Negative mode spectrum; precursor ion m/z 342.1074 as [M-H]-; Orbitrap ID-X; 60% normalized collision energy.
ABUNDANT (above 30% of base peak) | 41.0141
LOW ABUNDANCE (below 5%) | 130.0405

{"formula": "C15H16F3N3O3", "precursor_ion": "C15H15F3N3O3-", "fragments": "41.0141 CHN2-", "smiles": "CC(C)(C)C(NC(=O)c1ccc(F)c(C(F)F)c1)c1noc(=O)[nH]1"}
